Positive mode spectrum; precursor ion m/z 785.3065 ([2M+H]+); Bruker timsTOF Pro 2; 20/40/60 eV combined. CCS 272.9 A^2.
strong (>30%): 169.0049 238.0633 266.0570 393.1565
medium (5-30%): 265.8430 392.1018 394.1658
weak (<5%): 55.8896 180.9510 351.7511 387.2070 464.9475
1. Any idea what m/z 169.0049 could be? C8H6ClO2+
2. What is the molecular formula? C20H25ClN2O4
3. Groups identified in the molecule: amide; methoxy; benzene ring; morpholine; pyrrolidine; aryl chloride
4. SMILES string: COc1ccc(Cl)cc1C(=O)N1CCCC1C(=O)N1CCOC2(CCC2)C1
